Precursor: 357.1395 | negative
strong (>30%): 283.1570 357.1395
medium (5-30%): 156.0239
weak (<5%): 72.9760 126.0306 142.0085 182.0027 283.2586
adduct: [M-H]-
formula: C18H22N4O2S
smiles: CC(NC(=O)CSc1nc(N)cc(=O)[nH]1)c1ccc2c(c1)CCCC2
instrument: Bruker timsTOF Pro 2
collision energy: 20 eV
ccs: 187.4
